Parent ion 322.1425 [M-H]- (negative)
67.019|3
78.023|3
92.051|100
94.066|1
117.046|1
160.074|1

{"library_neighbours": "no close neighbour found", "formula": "C16H17N7O", "smiles": "O=C(Nc1ccccc1)C1CCCN(c2ccc3nnnn3n2)C1", "instrument": "Bruker timsTOF Pro 2", "collision_energy": "60 eV", "ccs": "181.9"}
